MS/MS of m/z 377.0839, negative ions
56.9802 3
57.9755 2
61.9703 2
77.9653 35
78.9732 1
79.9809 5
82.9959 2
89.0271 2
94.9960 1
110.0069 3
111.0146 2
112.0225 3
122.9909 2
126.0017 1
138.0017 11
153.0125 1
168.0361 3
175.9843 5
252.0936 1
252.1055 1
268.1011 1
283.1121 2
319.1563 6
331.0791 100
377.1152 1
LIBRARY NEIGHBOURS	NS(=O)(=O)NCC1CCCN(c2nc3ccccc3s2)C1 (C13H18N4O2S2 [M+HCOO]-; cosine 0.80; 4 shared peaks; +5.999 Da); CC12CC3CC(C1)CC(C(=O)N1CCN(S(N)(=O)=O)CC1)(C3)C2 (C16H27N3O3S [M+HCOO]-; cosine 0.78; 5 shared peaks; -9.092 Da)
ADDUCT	[M+HCOO]-
NEUTRAL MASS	332.0864
FORMULA	C13H20N2O4S2
PRECURSOR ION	C14H21N2O6S2-
NAME	N,3-dimethyl-N-[(oxan-3-yl)methyl]-5-sulfamoylthiophene-2-carboxamide
SMILES	C1CCOCC1CN(C)C(=O)c1sc(S(N)(=O)=O)cc1C
INSTRUMENT	Orbitrap ID-X, MSn scans merged into one pseudo-MS2
COLLISION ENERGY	stepped or merged NCE 15/20/40/60
